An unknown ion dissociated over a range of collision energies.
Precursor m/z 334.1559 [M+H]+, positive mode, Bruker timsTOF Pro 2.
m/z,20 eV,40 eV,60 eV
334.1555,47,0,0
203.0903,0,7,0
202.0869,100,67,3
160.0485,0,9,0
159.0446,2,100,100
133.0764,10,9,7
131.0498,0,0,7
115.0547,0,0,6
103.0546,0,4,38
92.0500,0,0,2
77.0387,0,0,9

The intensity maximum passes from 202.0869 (C12H12NO2+) at low energy to 159.0446 (C10H7O2+) at high energy.
Give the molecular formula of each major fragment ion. 202.0869 C12H12NO2+; 159.0446 C10H7O2+; 103.0546 C8H7+. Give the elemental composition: C20H19N3O2. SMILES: c1ccc2c(C)c(C(=O)NCCn3c(C)nc4ccccc43)oc2c1.
